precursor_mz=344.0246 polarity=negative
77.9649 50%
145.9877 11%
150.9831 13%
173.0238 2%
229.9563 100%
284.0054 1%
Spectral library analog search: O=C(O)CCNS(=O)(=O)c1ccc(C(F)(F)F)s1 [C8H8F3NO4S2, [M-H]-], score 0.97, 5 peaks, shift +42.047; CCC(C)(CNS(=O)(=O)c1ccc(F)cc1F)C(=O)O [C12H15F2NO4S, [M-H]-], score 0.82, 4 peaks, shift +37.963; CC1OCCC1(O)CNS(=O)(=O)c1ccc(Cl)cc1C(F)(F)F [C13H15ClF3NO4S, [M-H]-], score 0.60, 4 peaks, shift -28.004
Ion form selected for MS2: [M-H]-
Q: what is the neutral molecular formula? C11H14F3NO4S2
Formula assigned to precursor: C11H13F3NO4S2-
Which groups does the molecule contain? carboxylic acid; sulfonamide; thiophene; trifluoromethyl
Elucidated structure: CC(C)C(CC(=O)O)NS(=O)(=O)c1ccc(C(F)(F)F)s1
Which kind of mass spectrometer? Bruker timsTOF Pro 2
CE: 40 eV
Collision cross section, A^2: 176.3
